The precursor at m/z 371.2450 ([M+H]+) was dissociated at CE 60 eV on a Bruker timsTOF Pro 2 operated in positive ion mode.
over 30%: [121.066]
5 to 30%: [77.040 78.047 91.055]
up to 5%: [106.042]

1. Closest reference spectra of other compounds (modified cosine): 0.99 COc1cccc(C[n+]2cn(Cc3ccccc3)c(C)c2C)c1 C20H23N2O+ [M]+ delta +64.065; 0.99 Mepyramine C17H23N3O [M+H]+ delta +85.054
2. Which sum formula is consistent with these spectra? C21H30N4O2
3. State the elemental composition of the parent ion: C21H31N4O2+
4. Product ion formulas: 121.066 C8H9O+, 91.055 C7H7+, 78.047 C6H6+, 77.040 C6H5+
5. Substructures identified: amide; methoxy; tertiary amine; benzene ring; piperidine; pyrazole
6. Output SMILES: c1c(C(=O)NCC2CCN(Cc3ccc(OC)cc3)CC2)cnn1CCC
